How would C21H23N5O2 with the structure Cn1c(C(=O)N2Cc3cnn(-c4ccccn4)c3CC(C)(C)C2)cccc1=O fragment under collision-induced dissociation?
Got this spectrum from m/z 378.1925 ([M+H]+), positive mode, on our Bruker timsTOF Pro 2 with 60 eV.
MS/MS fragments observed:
strong (>30%): 108.045 [C6H6NO+] 145.077 [C9H9N2+] 172.088 [C10H10N3+] 110.061 [C6H8NO+] 191.082 [C10H11N2O2+] 157.064
medium (5-30%): 78.034 [C5H4N+] 118.053 [C7H6N2+] 131.061 [C8H7N2+] 158.072 [C9H8N3+] 170.072 [C10H8N3+] 143.061 [C9H7N2+] 171.079 81.058 [C5H7N+] 241.146 [C14H17N4+] 210.103 [C13H12N3+] 80.050 [C5H6N+] 155.060 [C10H7N2+] 149.072 [C8H9N2O+] 197.108 [C13H13N2+]
Ion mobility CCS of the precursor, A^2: 192.2
